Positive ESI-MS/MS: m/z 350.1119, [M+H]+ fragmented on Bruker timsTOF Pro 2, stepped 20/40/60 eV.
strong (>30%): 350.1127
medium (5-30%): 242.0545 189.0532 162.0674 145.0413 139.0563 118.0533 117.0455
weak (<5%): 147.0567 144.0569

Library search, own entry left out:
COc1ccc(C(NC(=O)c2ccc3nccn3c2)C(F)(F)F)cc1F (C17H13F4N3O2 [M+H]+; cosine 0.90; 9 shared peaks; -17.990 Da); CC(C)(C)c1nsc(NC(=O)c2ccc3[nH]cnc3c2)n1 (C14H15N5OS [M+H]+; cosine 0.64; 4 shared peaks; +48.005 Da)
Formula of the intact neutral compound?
C17H14F3N3O2
Ion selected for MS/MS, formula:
C17H15F3N3O2+
Enter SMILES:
COc1ccc(C(NC(=O)c2ccc3nccn3c2)C(F)(F)F)cc1
